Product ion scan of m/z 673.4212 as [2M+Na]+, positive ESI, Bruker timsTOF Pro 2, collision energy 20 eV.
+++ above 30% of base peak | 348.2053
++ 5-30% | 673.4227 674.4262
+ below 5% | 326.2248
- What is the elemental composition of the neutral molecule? C20H27N3O
